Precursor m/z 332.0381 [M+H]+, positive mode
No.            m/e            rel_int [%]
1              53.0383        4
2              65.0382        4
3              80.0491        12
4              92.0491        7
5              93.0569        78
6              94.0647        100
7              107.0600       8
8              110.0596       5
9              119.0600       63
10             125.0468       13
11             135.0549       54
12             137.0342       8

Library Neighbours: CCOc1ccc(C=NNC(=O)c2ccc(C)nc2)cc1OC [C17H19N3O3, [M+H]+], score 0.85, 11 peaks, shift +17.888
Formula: C15H14BrN3O
Fragments: 119.0600 C7H7N2+, 94.0647 C6H8N+, 93.0569 C6H7N+
Groups: amide; benzene ring; pyridine; aryl bromide
Smiles: CC(=NNC(=O)c1ccc(C)nc1)c1ccc(Br)cc1
Instrument: Orbitrap ID-X
Collision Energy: 60% (normalized)
